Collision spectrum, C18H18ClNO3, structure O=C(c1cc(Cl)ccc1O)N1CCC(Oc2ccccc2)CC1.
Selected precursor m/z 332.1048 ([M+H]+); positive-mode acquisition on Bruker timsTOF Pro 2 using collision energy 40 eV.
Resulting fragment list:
84.0818	31 C5H10N+
99.0003	7 C5H4Cl+
126.9952	9 C6H4ClO+
154.9904	100 C7H4ClO2+
178.1234	5 C11H16NO+
184.0172	3
238.0635	2 C12H13ClNO2+
